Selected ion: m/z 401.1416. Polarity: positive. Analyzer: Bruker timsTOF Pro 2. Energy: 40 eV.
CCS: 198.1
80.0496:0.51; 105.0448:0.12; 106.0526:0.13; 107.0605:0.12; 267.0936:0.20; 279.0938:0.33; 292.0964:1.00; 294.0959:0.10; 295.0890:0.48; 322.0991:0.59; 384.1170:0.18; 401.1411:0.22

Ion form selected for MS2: [M+H]+
Neutral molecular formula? C23H17FN4O2
Fragment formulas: 384.1170 C23H15FN3O2+; 322.0991 C18H13FN3O2+; 295.0890 C17H12FN2O2+; 292.0964 C16H12N4O2+; 279.0938 C17H12FN2O+; 267.0936 C16H12FN2O+; 106.0526 C6H6N2+; 80.0496 C5H6N+
Which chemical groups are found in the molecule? lactam; phenol; benzene ring; pyridine; pyrazole; aryl fluoride
Give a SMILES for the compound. O=C1c2[nH]nc(-c3ccccc3O)c2C(c2ccccc2F)N1Cc1ccncc1
What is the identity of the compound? 4-(2-fluorophenyl)-3-(2-hydroxyphenyl)-5-[(pyridin-4-yl)methyl]-1H,4H,5H,6H-pyrrolo[3,4-c]pyrazol-6-one
